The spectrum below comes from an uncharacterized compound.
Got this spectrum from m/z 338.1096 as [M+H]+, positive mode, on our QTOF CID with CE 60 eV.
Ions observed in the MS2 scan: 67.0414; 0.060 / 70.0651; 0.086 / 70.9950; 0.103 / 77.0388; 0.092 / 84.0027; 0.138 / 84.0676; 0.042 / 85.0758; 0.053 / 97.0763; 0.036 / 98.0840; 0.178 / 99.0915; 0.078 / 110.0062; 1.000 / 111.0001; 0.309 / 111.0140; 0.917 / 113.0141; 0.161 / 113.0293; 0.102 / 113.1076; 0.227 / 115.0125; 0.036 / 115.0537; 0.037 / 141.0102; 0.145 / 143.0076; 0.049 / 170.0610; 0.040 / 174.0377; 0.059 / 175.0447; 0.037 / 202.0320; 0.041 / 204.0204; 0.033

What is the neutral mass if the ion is [M+H]+? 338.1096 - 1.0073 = 337.1023 Da.
Mass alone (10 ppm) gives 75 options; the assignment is C16H20ClN3OS, error +2.3 ppm, RDBE 8.
Breaking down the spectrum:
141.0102 C7H6ClO+, loss of C9H15N3S
113.1076 C6H13N2+, loss of C10H8ClNOS
113.0293 C5H7NS+, loss of C11H14ClN2O
111.0140 C5H5NS+, loss of C11H16ClN2O
111.0001 C6H4Cl+, loss of C10H17N3OS
110.0062 C5H4NS+, loss of C11H17ClN2O
98.0840 C5H10N2+, loss of C11H11ClNOS
Answer: C16H20ClN3OS, CC1CN(Cc2csc(COc3ccc(Cl)cc3)n2)CCN1
